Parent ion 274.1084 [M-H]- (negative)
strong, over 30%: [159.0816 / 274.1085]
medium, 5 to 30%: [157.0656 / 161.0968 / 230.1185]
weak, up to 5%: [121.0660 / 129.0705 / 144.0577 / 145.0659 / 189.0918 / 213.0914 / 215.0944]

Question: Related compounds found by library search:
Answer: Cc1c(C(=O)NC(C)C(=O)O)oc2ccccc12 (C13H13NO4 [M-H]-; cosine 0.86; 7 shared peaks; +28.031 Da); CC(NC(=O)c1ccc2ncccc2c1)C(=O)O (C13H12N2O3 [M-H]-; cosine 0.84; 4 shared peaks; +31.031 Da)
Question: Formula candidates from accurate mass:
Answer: C15H17NO4 (-0.3 ppm), C13H19F2NOS (+0.5 ppm), C9H18N5O3P (+3.5 ppm), C13H16F3NO2 (+8.6 ppm), C13H14FN5O (-9.3 ppm); 19 CHNOPSFCl formulas within 10 ppm
Question: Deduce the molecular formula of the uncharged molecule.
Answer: C15H17NO4
Question: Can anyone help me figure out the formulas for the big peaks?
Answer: 230.1185 C14H16NO2-; 161.0968 C11H13O-; 159.0816 C11H11O-
Question: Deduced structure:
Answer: Cc1ccc(C)c2c(C)c(C(=O)NC(C)C(=O)O)oc12
Question: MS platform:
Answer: Bruker timsTOF Pro 2
Question: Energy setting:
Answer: 20/40/60 eV combined
Question: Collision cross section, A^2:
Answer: 173.1
